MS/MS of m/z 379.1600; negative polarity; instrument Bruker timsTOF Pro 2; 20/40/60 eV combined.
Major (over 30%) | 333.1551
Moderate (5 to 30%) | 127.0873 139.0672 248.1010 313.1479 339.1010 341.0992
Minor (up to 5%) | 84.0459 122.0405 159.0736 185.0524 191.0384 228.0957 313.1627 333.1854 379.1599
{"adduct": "[M+HCOO]-", "formula": "C14H21F3N4O2", "smiles": "CN1CCN(C(=O)NCC23CNCC2(C(F)(F)F)C3)CCC1=O"}
